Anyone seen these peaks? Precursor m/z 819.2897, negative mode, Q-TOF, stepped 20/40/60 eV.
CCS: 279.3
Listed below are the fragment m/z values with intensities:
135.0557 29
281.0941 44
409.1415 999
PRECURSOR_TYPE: [2M-H]-. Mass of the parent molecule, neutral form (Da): 410.1478. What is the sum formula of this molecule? C22H22N2O6. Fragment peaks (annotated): 409.1415 C22H21N2O6-; 281.0941 C16H13N2O3-. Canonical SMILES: C1c2ccccc2OC1C(=O)Nc1cccc(C(=O)N2CCC(O)(C(=O)O)CC2)c1.
